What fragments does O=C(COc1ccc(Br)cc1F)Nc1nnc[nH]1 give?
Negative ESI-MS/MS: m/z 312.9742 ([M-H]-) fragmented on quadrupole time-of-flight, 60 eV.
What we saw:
m/z 78.919 <1.00>  93.020 <0.02>  93.022 <0.02>  123.031 <0.03>  188.933 <0.06>  188.937 <0.05>.
